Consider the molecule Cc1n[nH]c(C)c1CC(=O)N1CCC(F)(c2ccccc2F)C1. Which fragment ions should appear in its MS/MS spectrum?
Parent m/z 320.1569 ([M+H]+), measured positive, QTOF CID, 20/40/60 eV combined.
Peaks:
strong (> 30 %): 109.0763 [C6H9N2+] / 164.0874 [C10H11FN+] / 320.1576 [C17H20F2N3O+]
medium (5–30 %): 68.0493 [C4H6N+] / 137.0714 [C7H9N2O+] / 300.1504 [C17H19FN3O+]
weak (≤ 5 %): 109.0452 [C7H6F+] / 115.0546 [C9H7+] / 135.0610 [C9H8F+] / 147.0607 [C10H8F+] / 162.0719 [C10H9FN+]
